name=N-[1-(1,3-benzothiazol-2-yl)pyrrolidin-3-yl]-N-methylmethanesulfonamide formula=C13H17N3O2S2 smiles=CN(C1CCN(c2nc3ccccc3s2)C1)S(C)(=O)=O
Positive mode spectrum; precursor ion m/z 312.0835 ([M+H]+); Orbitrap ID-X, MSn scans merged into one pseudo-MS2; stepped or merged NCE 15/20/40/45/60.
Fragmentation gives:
| m/z | rel. int. |
|---|---|
| 70.0648 | 222 |
| 108.0027 | 24 |
| 135.0135 | 25 |
| 136.0213 | 138 |
| 163.0323 | 177 |
| 164.0401 | 145 |
| 203.0638 | 41 |
| 312.0833 | 999 |
